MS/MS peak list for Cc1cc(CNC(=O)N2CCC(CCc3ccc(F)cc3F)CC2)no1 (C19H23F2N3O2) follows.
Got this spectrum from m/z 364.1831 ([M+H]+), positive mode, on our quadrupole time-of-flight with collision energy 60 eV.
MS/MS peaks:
productMz = 101.021 | ab = 3; productMz = 107.030 | ab = 2; productMz = 127.036 | ab = 100 | id = C7H5F2+; productMz = 133.046 | ab = 3; productMz = 141.052 | ab = 3 | id = C8H7F2+; productMz = 153.052 | ab = 8 | id = C9H7F2+; productMz = 167.068 | ab = 2 | id = C10H9F2+
